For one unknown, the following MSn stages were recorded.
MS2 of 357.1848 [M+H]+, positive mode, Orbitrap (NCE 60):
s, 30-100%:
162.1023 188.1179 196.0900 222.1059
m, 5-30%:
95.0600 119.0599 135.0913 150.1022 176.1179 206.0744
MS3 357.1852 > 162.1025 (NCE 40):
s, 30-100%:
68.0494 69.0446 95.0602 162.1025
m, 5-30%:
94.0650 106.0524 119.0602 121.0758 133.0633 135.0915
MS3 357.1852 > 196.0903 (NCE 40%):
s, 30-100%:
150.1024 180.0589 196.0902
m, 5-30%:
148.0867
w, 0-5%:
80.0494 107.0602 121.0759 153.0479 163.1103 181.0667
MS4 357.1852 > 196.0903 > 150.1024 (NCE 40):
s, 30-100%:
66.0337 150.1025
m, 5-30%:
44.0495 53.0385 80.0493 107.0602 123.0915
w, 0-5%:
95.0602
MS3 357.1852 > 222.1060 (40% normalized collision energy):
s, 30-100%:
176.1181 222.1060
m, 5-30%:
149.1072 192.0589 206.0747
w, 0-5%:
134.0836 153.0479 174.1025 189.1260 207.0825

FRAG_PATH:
C18H25N6S+ -(C9H13N3S)-> C9H12N3+
C18H25N6S+ -(C9H11N3)-> C9H14N3S+ -(CH2S)-> C8H12N3+
C18H25N6S+ -(C7H9N3)-> C11H16N3S+
Write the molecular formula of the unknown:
C18H24N6S
Any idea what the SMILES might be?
CSc1nc(C)c(C)c(N2CCN(c3ccnc(C4CC4)n3)CC2)n1
